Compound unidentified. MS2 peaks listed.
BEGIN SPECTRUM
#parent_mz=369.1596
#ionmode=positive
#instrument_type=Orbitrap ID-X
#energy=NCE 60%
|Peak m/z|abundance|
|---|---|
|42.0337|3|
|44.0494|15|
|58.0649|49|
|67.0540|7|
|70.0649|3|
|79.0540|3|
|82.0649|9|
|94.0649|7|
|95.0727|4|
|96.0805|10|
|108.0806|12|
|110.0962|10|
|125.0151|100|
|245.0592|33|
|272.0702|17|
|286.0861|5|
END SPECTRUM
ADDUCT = [M+H]+
FORMULA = C19H21ClN6
SMILES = CN1CC2CN(c3ncnc4c3cnn4Cc3cccc(Cl)c3)CC2C1
